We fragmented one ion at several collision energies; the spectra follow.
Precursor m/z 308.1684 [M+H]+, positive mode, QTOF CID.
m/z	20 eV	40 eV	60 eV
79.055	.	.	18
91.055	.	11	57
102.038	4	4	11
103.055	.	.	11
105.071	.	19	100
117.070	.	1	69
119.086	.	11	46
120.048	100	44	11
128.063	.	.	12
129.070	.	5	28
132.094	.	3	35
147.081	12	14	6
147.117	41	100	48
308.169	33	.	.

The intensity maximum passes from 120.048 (C4H10NOS+) at low energy to 105.071 (C8H9+) at high energy.
Question: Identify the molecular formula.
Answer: C17H25NO2S
Question: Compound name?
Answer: 4-{3-[4-(propan-2-yl)phenyl]butanoyl}-1lambda4-thiomorpholin-1-one
Question: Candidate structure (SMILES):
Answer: CC(C)c1ccc(C(C)CC(=O)N2CCS(=O)CC2)cc1
